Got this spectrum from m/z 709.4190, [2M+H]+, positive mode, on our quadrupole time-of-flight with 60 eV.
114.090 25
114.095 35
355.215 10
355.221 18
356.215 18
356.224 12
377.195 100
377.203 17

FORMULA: C20H26N4O2
SMILES: CC1c2ccccc2CCN1C(=O)c1cnn(CCN2CCOCC2)c1
